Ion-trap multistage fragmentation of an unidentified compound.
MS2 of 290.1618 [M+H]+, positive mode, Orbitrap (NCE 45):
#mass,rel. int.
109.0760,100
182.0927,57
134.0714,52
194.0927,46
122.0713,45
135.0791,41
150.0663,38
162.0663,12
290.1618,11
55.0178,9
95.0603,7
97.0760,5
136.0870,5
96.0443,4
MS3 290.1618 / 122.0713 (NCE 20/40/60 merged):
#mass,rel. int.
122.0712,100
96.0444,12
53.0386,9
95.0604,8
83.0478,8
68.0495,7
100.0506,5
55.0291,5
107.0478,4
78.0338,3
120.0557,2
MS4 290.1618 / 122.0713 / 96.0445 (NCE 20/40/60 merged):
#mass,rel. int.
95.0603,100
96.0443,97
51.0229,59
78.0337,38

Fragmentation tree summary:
C14H20N5O2+, minus C8H12N2O2 gives C6H8N3+
Q: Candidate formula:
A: C14H19N5O2
Q: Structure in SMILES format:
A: c1(Cn2nc(C)cc2C)nnc2n1CC(C(=O)OC)CC2
